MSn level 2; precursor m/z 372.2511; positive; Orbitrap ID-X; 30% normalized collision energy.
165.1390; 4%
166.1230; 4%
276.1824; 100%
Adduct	[M+H]+
Candidate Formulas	C19H29N7O (+1.3 ppm), C19H37N3S2 (+2.5 ppm), C14H29F4N7 (+4.8 ppm), C18H33N3O5 (+4.9 ppm); 13 CHNOPSFCl formulas within 5 ppm
Formula	C19H29N7O
Fragments	276.1824 C14H22N5O+; 166.1230 C10H16NO+; 165.1390 C10H17N2+
Smiles	Cc1cc(C)n(Cc2nnc(N3CCC(N4CCCCC4=O)CC3)n2C)n1
